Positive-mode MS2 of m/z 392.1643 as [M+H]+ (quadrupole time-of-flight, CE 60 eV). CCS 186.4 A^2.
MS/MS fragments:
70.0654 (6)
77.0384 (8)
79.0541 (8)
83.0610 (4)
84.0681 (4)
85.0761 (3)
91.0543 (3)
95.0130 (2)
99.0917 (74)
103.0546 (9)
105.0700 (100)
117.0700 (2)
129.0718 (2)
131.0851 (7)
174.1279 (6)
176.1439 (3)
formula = C19H25N3O4S
smiles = N1(CCCc2ccccc2C)CCN(S(=O)(=O)c2ccc(C(N)=O)o2)CC1
